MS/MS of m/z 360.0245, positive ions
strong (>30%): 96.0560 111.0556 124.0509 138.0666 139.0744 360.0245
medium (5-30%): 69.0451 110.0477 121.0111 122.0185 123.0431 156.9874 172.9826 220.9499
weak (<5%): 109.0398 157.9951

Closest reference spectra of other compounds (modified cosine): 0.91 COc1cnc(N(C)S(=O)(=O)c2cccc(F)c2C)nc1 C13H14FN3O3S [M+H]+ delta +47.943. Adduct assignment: [M+H]+. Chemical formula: C13H14ClN3O3S2. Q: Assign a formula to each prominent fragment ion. 156.9874 C7H6ClS+, 138.0666 C6H8N3O+, 124.0509 C5H6N3O+, 111.0556 C5H7N2O+, 96.0560 C4H6N3+. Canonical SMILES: n1cc(OC)cnc1N(C)S(=O)(=O)c1ccc(SC)c(Cl)c1. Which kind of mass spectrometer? Bruker timsTOF Pro 2. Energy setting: stepped 20/40/60 eV. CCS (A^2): 178.0.
